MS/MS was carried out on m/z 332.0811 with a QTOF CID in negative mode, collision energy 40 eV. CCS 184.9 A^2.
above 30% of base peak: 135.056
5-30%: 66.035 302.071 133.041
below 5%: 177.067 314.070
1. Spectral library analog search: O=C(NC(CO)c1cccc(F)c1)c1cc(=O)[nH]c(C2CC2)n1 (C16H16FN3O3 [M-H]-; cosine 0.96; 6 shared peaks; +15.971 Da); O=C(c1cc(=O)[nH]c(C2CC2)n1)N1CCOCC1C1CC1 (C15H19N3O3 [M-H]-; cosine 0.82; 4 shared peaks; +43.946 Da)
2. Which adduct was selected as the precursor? [M-H]-
3. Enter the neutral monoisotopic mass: 333.0880
4. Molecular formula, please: C16H16ClN3O3
5. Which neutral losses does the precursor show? CH2O (formaldehyde) to 302.071
6. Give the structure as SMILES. O=C(NC(CO)c1cccc(Cl)c1)c1cc(=O)[nH]c(C2CC2)n1
